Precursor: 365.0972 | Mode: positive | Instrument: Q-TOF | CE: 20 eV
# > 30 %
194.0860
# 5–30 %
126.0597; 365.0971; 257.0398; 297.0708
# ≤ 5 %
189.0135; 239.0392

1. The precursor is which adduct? [M+H]+
2. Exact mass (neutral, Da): 364.0893
3. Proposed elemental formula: C17H17FN2O4S
4. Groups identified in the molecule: amide; phenol; aniline nitrogen; sulfonamide; benzene ring; aryl fluoride
5. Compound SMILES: Cc1ccc(O)c(S(=O)(=O)Nc2ccc(F)c(NC(=O)C3CC3)c2)c1
